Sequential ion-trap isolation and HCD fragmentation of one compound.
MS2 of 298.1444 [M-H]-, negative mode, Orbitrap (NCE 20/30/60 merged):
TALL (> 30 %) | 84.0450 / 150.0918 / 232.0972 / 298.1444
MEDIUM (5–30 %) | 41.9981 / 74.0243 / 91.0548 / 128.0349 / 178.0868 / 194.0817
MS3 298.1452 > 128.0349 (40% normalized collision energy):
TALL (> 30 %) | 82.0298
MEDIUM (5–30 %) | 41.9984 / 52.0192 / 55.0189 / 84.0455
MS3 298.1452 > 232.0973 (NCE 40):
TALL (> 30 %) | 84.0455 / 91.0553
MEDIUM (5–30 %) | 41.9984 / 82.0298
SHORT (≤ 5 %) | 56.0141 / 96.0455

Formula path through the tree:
C18H20NO3- -(C13H14)-> C5H6NO3-
C18H20NO3- -(C5H6)-> C13H14NO3-
FORMULA	C18H21NO3
NAME	2-(1-{bicyclo[2.2.1]hept-5-en-2-yl}-N-(2-phenylethyl)formamido)acetic acid
SMILES	C1C2C=CC1C(C(=O)N(CCc1ccccc1)CC(=O)O)C2
